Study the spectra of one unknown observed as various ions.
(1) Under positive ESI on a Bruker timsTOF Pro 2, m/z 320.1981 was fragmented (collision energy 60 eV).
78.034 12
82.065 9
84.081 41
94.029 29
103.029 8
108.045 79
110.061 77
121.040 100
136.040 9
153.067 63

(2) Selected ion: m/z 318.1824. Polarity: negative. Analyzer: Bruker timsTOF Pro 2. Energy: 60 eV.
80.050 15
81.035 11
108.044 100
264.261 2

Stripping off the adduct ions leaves 319.1908 from 320.1981 as [M+H]+; 319.1897 from 318.1824 as [M-H]-.
formula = C17H25N3O3
fragments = from the [M+H]+ precursor, 153.067 C7H9N2O2+, 121.040 C6H5N2O+, 110.061 C6H8NO+, 108.045 C6H6NO+, 84.081 C5H10N+
smiles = CC(C)CC(=O)N1CCC(NC(=O)c2cccc(=O)n2C)CC1
